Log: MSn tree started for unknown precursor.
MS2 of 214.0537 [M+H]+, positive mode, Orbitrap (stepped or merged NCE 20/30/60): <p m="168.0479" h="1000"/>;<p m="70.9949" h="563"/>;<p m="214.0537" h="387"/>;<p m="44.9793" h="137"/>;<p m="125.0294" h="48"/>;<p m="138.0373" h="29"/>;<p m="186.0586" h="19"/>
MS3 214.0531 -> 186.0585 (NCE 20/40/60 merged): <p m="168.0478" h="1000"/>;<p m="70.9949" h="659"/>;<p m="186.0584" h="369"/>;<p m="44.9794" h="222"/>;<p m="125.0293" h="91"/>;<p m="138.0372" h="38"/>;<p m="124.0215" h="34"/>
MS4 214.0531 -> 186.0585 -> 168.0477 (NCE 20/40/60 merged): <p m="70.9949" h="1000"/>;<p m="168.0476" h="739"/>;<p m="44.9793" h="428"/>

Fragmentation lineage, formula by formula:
C9H12NO3S+ -(CO)-> C8H12NO2S+ -(H2O)-> C8H10NOS+
1. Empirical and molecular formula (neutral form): C9H11NO3S
2. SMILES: C(C(=O)O)c1csc(C2CCOC2)n1
